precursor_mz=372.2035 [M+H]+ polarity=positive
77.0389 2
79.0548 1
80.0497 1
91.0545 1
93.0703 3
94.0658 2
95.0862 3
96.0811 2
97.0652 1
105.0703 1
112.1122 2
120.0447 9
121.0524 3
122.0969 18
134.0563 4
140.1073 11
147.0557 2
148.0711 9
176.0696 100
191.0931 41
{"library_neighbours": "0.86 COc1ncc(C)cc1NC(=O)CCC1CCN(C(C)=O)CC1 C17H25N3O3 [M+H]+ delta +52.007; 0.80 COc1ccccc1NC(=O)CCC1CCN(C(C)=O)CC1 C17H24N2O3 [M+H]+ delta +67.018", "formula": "C19H25N5O3", "smiles": "COc1ccccc1-c1nnc(NC(=O)CCC2CCN(C(C)=O)CC2)[nH]1", "instrument": "Bruker timsTOF Pro 2", "collision_energy": "60 eV", "ccs": "186.8"}
